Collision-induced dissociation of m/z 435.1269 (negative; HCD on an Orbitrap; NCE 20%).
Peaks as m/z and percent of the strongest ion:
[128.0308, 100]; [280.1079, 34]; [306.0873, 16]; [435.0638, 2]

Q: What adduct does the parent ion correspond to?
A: [M-H]-
Q: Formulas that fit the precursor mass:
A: C23H18F2N4O3 (-1.2 ppm), C15H20ClF3N8O2 (-1.9 ppm), C15H25N4O9P (-4.0 ppm), C25H21FO6 (+4.5 ppm), C20H25ClF4N2S (-4.9 ppm); 133 CHNOPSFCl formulas within 5 ppm
Q: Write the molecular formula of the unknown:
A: C23H18F2N4O3
Q: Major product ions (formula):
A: 306.0873 C17H12N3O3-; 280.1079 C16H14N3O2-
Q: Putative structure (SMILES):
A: COc1ccc(-n2c(C)nc3ccc(NC(=O)Nc4cc(F)ccc4F)cc3c2=O)cc1
Q: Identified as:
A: 1-(2,5-Difluorophenyl)-3-(3-(4-methoxyphenyl)-2-methyl-4-oxo-3,4-dihydroquinazolin-6-yl)urea
